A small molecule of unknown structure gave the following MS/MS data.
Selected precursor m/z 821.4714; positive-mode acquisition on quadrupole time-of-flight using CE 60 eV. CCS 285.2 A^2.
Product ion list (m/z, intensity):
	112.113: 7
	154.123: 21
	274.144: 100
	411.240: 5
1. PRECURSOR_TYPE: [2M+H]+
2. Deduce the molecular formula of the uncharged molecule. C23H30N4O3
3. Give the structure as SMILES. CC1CCCC(C)N1C(=O)COc1ccc(C(=O)N2CCC(n3cccn3)C2)cc1
